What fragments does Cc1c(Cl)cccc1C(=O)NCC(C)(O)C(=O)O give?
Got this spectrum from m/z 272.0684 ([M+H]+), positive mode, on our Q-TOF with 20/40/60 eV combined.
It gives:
89.0388 : 13 "C7H5+"
90.0462 : 4 "C7H6+"
98.9998 : 8
125.0156 : 61 "C7H6Cl+"
153.0107 : 100 "C8H6ClO+"
Collision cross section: 159.0
